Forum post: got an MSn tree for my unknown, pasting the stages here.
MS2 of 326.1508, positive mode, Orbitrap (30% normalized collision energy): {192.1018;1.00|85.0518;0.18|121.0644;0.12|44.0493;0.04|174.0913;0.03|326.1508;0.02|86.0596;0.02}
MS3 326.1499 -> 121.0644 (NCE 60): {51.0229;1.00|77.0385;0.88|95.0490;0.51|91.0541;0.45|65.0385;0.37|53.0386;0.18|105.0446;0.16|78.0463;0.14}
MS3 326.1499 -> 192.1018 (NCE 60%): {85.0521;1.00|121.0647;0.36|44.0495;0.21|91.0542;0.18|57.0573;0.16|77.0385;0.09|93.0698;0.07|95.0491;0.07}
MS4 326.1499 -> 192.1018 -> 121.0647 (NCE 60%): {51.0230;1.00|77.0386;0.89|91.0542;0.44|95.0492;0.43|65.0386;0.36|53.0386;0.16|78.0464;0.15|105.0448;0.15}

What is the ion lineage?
C18H20N3O3+ -(C10H11N3O2)-> C8H9O+
C18H20N3O3+ -(C7H6N2O)-> C11H14NO2+ -(C3H5NO)-> C8H9O+
Adduct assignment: [M+H]+. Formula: C18H19N3O3. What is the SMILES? Cc1ccccc1OCC(=O)NCCn1cc(-c2ccco2)cn1.
